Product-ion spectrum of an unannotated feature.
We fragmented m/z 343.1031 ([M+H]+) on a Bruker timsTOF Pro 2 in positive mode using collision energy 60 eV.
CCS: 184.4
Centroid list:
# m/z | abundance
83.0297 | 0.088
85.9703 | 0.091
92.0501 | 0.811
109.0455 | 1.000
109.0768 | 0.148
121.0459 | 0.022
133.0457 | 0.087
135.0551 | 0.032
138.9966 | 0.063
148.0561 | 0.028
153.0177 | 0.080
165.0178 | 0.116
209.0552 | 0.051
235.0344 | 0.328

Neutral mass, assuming [M+H]+: 343.1031 - 1.0073 = 342.0958 Da.
Mass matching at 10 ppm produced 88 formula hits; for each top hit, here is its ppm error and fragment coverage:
C14H16F2N4O2S -1.1 ppm, 100%
C17H15FN4OS +2.2 ppm, 100%
C15H20FN2O2PS -2.6 ppm, 100%
C16H20ClFN2OS -3.1 ppm, 100%
On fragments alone C17H15FN4OS and C14H16F2N4O2S are a draw. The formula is C17H15FN4OS (+2.2 ppm, RDBE 12).
Consistent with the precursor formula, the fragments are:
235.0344 C11H8FN2OS+, loss of C6H8N2
209.0552 C10H10FN2S+, loss of C7H6N2O
138.9966 C5H3N2OS+, loss of C12H13FN2
135.0551 C7H7N2O+, loss of C10H9FN2S
109.0455 C7H6F+, loss of C10H10N4OS; fluorobenzyl
Fragment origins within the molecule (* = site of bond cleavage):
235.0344 *C(=O)Nc1ncc(Cc2cccc(F)c2)s1
209.0552 *Nc1ncc(Cc2cccc(F)c2)s1
138.9966 *Cc1cnc(NC(*)=O)s1
135.0551 *C(=O)NCc1ccccn1
Note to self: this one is Fc1cccc(Cc2cnc(NC(=O)NCc3ccccn3)s2)c1, C17H15FN4OS.
